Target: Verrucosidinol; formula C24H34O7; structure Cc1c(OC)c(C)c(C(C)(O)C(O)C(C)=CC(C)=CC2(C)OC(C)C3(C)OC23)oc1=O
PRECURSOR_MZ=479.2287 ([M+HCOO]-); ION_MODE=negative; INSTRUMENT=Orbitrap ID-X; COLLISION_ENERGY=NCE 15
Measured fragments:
strong (>30%): 197.082 [C10H13O4-] 44.998
medium (5-30%): 479.229
weak (<5%): 165.055 [C9H9O3-] 182.058 [C9H10O4-]
